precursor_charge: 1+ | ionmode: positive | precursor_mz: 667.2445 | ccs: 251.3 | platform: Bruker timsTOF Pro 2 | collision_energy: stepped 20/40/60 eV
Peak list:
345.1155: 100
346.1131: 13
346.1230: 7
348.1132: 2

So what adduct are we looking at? [2M+Na]+. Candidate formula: C15H19FN4OS. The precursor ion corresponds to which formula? C30H38F2N8NaO2S2+. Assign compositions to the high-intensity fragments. 345.1155 C15H19FN4NaOS+.
